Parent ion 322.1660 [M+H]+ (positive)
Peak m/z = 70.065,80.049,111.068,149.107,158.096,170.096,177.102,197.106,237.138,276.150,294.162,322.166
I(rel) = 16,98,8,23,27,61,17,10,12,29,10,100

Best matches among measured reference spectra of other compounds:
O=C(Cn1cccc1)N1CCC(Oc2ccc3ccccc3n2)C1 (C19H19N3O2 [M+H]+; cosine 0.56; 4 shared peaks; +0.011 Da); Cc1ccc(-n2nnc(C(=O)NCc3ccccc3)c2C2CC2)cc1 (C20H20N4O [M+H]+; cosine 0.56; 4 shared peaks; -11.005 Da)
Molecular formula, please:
C18H19N5O
What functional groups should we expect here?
amide; benzene ring; pyrrolidine
Connectivity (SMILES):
c1ccn(CC(=O)N2CCC(n3cc(-c4ccccc4)nn3)C2)c1
MS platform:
Orbitrap ID-X
Energy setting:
20% (normalized)
